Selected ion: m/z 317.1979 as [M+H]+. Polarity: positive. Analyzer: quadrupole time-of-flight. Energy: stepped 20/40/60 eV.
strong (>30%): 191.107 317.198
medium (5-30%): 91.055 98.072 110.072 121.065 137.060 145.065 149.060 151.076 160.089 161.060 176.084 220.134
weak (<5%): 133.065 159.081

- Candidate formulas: C8H26FN8O2P (+1.9 ppm), C17H24N4O2 (+2.2 ppm), C15H29N2O3P (-3.0 ppm), C16H29ClN2O2 (-3.6 ppm), C15H23F3N4 (+9.9 ppm); 18 CHNOPSFCl formulas within 10 ppm
- Determine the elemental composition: C17H24N4O2
- SMILES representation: CCc1nc(CN2CCCC2c2cc(OC)ccc2OC)n[nH]1
